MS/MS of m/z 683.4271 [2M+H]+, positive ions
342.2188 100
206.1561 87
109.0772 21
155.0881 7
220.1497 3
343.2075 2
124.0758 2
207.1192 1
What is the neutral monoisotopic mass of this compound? 341.2103. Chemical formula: C20H27N3O2. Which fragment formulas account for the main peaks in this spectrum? 342.2188 C20H28N3O2+; 109.0772 C6H9N2+. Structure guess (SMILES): COc1ccccc1CC1CCN(C(=O)Cc2cnn(C)c2C)CC1. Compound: 2-(1,5-dimethyl-1H-pyrazol-4-yl)-1-{4-[(2-methoxyphenyl)methyl]piperidin-1-yl}ethan-1-one. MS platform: Bruker timsTOF Pro 2. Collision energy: 60 eV. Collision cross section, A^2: 283.7.
